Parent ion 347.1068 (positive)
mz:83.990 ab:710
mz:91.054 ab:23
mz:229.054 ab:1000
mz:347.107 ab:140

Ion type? [M+H]+
Which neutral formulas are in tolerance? C14H19FN2O5S (-1.0 ppm), C18H14N6S (-1.6 ppm), C19H20Cl2N2 (-2.4 ppm), C16H23ClO4S (-3.0 ppm), C13H18N2O9 (-4.9 ppm); 47 CHNOPSFCl formulas within 5 ppm
What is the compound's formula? C18H14N6S
Do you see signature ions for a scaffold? 91.054 = benzyl/tropylium
Can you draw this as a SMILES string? c12ccccc1n(Cc1nnc3sc(Cc4ccccc4)nn13)cn2
Which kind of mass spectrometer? Orbitrap ID-X
Energy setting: NCE 30%
